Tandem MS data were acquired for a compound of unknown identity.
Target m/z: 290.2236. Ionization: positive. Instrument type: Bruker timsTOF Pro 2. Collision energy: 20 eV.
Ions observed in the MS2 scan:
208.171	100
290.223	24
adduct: [M+H]+
formula: C17H27N3O
groups: amide, pyrrolidine, imidazole
smiles: CC1(C)CC(CC(=O)N2CCCC2Cn2ccnc2C)C1
